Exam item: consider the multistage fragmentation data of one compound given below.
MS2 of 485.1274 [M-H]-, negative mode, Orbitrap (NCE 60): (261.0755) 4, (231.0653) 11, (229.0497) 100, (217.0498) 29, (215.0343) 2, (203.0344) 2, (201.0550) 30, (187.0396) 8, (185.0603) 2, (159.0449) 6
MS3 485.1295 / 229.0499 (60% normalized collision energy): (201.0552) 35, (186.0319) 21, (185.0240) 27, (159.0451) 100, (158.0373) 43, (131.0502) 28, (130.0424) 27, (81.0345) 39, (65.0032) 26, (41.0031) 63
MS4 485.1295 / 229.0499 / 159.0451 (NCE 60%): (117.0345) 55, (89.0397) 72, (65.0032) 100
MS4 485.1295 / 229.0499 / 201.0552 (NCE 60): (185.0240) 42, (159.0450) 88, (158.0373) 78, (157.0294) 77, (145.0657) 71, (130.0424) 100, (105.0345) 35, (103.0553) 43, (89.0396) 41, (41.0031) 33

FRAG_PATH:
C21H25O13-, minus C8H16O9 gives C13H9O4-, minus C3H2O2 gives C10H7O2-
C21H25O13-, minus C8H16O9 gives C13H9O4-, minus CO gives C12H9O3-
What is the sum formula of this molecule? C21H26O13
Translate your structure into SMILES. C(O)(C(O)OC1CC(OC)C(=O)Oc2cc3cc(C)oc(=O)c3c(O)c21)C(O)C(O)C(O)CO
